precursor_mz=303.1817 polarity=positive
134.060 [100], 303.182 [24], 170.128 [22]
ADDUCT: [M+H]+
CANDIDATE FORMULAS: C16H22N4O2 (+0.5 ppm), C11H25F3N4S (-2.6 ppm), C11H22F4N4O (+4.8 ppm); 11 CHNOPSFCl formulas within 5 ppm
FORMULA: C16H22N4O2
SMILES: CNc1ccccc1C(=O)N1CCC(N2CCNC2=O)CC1
INSTRUMENT: Orbitrap ID-X
COLLISION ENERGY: 20% (normalized)
